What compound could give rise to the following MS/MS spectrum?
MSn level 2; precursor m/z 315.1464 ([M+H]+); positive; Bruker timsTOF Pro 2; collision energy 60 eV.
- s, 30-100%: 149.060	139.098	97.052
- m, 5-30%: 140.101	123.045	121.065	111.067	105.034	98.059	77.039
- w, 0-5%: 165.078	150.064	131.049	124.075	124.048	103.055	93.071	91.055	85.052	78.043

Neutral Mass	314.1379
Diagnostic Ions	91.055 = benzyl/tropylium, 77.039 = phenyl
Formula	C16H18N4O3
Rdbe	10
Groups	amide, benzene ring
Smiles	O=C(Cc1ccc2c(c1)OCCO2)Nc1nnc2n1CCCC2
